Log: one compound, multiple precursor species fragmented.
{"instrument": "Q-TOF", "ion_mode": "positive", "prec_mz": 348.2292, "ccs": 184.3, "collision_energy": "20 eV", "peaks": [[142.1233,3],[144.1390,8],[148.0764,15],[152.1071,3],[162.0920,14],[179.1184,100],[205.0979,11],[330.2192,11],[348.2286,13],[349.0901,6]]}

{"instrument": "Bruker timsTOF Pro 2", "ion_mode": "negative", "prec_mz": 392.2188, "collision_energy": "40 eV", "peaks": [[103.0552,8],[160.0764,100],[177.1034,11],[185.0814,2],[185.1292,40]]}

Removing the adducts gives 347.2219 from 348.2292 as [M+H]+, 347.2206 from 392.2188 as [M+HCOO]-.
FORMULA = C19H29N3O3
FRAGMENTS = from the [M+HCOO]- precursor, 185.1292 C9H17N2O2-, 177.1034 C10H13N2O-, 160.0764 C10H10NO-, 103.0552 C8H7-
SMILES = CNC(=O)c1cccc(CCNC(=O)NCC2CC(C)OC(C)C2)c1
